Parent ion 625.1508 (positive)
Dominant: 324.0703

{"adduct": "[2M+Na]+", "formula": "C13H19NO3S2", "fragments": "324.0703 C13H19NNaO3S2+", "smiles": "CCCN(C(=O)Cc1cccs1)C1CCS(=O)(=O)C1", "instrument": "Bruker timsTOF Pro 2", "collision_energy": "60 eV", "ccs": "235.7"}
